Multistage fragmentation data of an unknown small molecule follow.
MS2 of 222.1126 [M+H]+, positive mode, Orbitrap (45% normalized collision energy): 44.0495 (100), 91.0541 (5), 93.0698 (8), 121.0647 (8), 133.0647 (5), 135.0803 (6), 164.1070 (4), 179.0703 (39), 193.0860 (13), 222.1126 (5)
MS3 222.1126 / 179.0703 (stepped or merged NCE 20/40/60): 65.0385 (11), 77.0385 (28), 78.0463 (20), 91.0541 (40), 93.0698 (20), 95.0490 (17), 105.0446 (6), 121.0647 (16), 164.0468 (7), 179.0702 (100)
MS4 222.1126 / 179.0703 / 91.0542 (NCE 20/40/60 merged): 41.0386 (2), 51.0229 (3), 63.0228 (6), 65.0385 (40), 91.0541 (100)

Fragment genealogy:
C12H16NO3+, minus C2H5N gives C10H11O3+, minus C3H4O3 gives C7H7+
- Chemical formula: C12H15NO3
- Which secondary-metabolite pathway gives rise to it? Alkaloids / Tyrosine alkaloids / Amarylidaceae alkaloids
- Structure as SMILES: COc1c2c(cc3c1OCO3)CCN(C)C2
- Name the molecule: Hydrocotarnine
- What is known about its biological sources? Corydalis ophiocarpa, Corydalis ochotensis, among others
